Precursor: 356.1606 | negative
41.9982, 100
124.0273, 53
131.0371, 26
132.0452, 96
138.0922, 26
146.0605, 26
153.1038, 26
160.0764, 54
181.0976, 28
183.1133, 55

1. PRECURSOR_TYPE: [M-H]-
2. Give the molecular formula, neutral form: C19H23N3O4
3. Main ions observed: 183.1133 C9H15N2O2-; 160.0764 C10H10NO-; 132.0452 C8H6NO-; 124.0273 C5H4N2O2-; 41.9982 CNO-
4. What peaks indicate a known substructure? 41.9982 = cyanate
5. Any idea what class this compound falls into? Indoles and derivatives / Pyrroloindoles
6. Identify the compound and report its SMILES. C12N(C(C)=O)c3ccccc3C1(O)CC1C(=O)NC(CC(C)C)C(=O)N12
7. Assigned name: Protubonine A
8. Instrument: Orbitrap ID-X
9. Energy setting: 60% (normalized)
